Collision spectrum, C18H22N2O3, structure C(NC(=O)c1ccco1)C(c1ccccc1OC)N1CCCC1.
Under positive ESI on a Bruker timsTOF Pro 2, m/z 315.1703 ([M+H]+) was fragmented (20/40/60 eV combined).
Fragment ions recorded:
**large (> 30 %)** 95.013, 244.097
**medium (5–30 %)** 135.044, 136.041, 176.071, 315.170
**small (≤ 5 %)** 72.081, 121.065, 158.068, 161.048, 173.097, 201.092
Ion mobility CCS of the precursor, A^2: 170.7
